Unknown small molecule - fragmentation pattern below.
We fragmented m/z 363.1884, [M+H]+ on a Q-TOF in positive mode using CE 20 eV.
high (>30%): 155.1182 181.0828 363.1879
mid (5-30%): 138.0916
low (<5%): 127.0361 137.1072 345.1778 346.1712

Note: [M+H]+ assumed; M = 363.1884 - 1.0073 = 362.1811 Da.
60 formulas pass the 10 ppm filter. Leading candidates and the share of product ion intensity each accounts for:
C15H30N4O2S2 +0.3 ppm, 99%
C20H24F2N2O2 +1.5 ppm, 99%
C17H25F3N2O3 -1.7 ppm, 97%
C14H26N4O7 +2.7 ppm, 98%
The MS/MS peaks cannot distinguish C20H24F2N2O2 from C15H30N4O2S2. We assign C20H24F2N2O2 (+1.5 ppm error, RDBE 9).
The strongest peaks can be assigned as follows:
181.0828 C11H11F2+, loss of C9H14N2O2
155.1182 C8H15N2O+, loss of C12H10F2O
138.0916 C8H12NO+, loss of C12H13F2NO
137.1072 C8H13N2+, loss of C12H12F2O2
Our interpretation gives 1-(3,5-difluorophenyl)-N-{6-oxo-5-azaspiro[3.5]nonan-9-yl}cyclopentane-1-carboxamide (C20H24F2N2O2): C1CCC(C(=O)NC2CCC(=O)NC23CCC3)(c2cc(F)cc(F)c2)C1
